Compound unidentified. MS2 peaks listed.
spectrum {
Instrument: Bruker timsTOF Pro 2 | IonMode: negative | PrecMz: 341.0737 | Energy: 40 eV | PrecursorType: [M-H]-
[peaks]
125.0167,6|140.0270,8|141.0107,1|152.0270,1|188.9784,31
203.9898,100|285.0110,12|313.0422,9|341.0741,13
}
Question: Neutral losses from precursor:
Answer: C2H4 (ethylene) to 313.0422
Question: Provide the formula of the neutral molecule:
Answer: C15H19ClN2O3S
Question: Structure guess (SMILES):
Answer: C1CC(=O)NC2(CCC2)C1NS(=O)(=O)c1cccc(Cl)c1C
